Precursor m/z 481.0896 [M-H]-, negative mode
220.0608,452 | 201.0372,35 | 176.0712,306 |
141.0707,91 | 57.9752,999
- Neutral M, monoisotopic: 482.0970
- Formula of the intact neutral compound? C24H22N2O5S2
- Which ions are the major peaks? 220.0608 C11H10NO4-; 176.0712 C10H10NO2-; 141.0707 C11H9-; 57.9752 CNS-
- From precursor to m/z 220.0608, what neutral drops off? C13H11NOS2
- Structure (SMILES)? O=C(CCCN1C(=O)C(=CC(C)=Cc2ccccc2)SC1=S)Nc1ccc(C(=O)O)c(O)c1
- Instrument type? Orbitrap ID-X
- Collision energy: NCE 45
